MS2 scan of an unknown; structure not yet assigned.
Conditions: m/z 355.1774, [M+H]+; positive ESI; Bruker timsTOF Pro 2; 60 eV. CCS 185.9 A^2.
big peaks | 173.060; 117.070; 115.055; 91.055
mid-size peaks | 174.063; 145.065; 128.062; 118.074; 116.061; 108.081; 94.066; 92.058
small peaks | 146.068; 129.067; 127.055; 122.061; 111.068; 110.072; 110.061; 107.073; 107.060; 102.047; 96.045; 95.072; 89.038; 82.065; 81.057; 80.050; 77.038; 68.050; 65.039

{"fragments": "173.060 C11H9O2+; 145.065 C10H9O+; 117.070 C9H9+; 115.055 C9H7+; 94.066 C6H8N+", "formula": "C19H22N4O3", "groups": "amide, methoxy, benzene ring, pyrrolidine, furan", "smiles": "COC1CN(C(=O)c2oc3c(C)cccc3c2C)CC1c1cn(C)nn1", "name": "4-[(3S,4S)-1-(3,7-dimethyl-1-benzofuran-2-carbonyl)-4-methoxypyrrolidin-3-yl]-1-methyl-1H-1,2,3-triazole"}
